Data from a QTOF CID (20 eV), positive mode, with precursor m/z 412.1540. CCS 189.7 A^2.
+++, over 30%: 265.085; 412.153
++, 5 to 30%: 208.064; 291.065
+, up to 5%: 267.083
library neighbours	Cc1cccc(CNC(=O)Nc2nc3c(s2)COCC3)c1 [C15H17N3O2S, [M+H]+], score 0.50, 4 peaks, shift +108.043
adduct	[M+H]+
candidate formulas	C21H22ClN5O2 (+1.3 ppm), C21H19F2N5O2 (-9.6 ppm), C16H28Cl2FN5S (+9.9 ppm); 147 CHNOPSFCl formulas within 10 ppm
formula	C21H22ClN5O2
precursor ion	C21H23ClN5O2+
name	N-{[2-chloro-6-(1H-imidazol-1-yl)phenyl]methyl}-2-({[(4-methylphenyl)methyl]carbamoyl}amino)acetamide
smiles	c1cc(C)ccc1CNC(=O)NCC(=O)NCc1c(Cl)cccc1-n1ccnc1
